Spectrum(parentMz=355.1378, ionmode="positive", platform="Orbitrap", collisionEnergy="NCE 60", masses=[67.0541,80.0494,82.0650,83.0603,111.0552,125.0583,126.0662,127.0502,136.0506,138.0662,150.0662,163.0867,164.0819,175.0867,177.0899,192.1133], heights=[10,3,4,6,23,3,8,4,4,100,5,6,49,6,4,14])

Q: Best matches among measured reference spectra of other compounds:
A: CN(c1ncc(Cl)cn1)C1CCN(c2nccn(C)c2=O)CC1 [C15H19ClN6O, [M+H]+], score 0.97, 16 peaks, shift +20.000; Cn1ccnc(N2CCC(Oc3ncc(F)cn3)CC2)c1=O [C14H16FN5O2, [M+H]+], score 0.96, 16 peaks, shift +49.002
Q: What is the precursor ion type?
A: [M+H]+
Q: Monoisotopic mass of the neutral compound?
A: 354.1304
Q: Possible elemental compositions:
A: C16H17F3N4O2 (+0.5 ppm), C14H22N6OS2 (+2.5 ppm), C13H19ClN8O2 (-4.0 ppm); 43 CHNOPSFCl formulas within 5 ppm
Q: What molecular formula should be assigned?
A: C16H17F3N4O2
Q: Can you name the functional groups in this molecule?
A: pyridine; pyrrolidine; trifluoromethyl
Q: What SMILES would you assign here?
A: Cn1ccnc(N2CCC(COc3cccc(C(F)(F)F)n3)C2)c1=O
